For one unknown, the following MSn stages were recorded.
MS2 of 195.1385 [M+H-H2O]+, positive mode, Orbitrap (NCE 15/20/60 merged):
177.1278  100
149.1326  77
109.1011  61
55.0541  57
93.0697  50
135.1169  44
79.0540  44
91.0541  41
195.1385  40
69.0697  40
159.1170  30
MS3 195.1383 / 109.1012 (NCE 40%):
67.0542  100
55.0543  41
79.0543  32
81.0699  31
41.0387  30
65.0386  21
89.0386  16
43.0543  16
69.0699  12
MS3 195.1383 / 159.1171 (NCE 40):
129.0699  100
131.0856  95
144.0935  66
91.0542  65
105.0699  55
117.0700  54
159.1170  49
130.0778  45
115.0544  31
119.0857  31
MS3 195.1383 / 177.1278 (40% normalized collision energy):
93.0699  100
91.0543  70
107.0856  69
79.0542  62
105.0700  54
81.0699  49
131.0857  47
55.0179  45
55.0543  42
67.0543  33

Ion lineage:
C12H19O2+, minus C4H6O2 gives C8H13+
C12H19O2+, minus H4O2 gives C12H15+
C12H19O2+, minus H2O gives C12H17O+
Q: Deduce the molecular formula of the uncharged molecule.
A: C12H20O3
Q: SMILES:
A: CC(C)(O)CCCCCC1C=CC(=O)O1
Q: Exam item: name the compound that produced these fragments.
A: 5-(6-Methyl-6-hydroxyheptyl)furan-2(5H)-one
Q: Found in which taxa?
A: Streptomyces koyangensis, Streptomyces albidoflavus
